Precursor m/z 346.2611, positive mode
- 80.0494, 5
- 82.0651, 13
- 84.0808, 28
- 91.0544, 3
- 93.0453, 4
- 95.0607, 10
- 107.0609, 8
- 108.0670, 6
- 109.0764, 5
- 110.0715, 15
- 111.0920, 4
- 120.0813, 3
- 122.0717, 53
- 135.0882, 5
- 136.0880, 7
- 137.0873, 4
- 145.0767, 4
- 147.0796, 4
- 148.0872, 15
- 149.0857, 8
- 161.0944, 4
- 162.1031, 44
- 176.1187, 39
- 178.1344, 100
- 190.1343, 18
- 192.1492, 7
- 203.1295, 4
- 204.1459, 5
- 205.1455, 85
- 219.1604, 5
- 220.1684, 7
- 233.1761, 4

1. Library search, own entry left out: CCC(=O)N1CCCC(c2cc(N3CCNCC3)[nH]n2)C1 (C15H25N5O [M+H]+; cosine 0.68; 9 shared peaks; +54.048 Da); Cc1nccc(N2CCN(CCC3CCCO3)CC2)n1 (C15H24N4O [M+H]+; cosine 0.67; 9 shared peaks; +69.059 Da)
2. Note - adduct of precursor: [M+H]+
3. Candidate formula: C19H31N5O
4. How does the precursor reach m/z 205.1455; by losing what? C8H15NO
5. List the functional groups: amide, tertiary amine, piperidine, pyrrolidine, pyrimidine
6. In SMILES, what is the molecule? CC(=O)N1CCC(CN(C)Cc2cc(C)nc(N3CCCCC3)n2)C1
7. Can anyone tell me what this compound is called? 1-(3-{[methyl({[6-methyl-2-(piperidin-1-yl)pyrimidin-4-yl]methyl})amino]methyl}pyrrolidin-1-yl)ethan-1-one
8. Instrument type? Bruker timsTOF Pro 2
9. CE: 60 eV
10. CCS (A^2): 183.5
